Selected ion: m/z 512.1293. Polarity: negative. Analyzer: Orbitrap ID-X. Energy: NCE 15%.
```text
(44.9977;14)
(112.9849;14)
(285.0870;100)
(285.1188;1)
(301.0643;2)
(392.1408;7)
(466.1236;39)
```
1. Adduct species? [M+HCOO]-
2. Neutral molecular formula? C24H22FN3O4S
3. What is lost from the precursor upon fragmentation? CH2O2 (formic acid from the adduct) to 466.1236
4. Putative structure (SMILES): O=C(CSc1nc2c(oc3ccccc32)c(=O)n1CC1CCCO1)NCc1ccc(F)cc1
